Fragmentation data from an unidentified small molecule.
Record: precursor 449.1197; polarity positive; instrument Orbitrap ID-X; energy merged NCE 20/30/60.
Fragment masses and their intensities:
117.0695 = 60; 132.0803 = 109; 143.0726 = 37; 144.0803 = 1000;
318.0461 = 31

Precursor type [M+H]+; M(neutral) = 449.1197 - 1.0073 = 448.1124 Da.
formula_candidates=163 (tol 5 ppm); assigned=C21H24N2O5S2; error=-0.5 ppm; rdbe=11
The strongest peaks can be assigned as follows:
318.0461 C12H16NO5S2+, loss of C9H9N
144.0803 C10H10N+, loss of C11H15NO5S2
143.0726 C10H9N+, loss of C11H16NO5S2
132.0803 C9H10N+, loss of C12H15NO5S2
Substructure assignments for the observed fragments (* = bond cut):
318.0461 *CNC1CS(=O)(=O)CC1S(=O)(=O)c1ccc(OC)cc1
144.0803 *CCc1c[nH]c2ccccc12
143.0726 *CCc1c[nH]c2ccccc12
132.0803 *Cc1c[nH]c2ccccc12
What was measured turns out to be COc1ccc(S(=O)(=O)C2CS(=O)(=O)CC2NCCc2c[nH]c3ccccc23)cc1, i.e. C21H24N2O5S2.
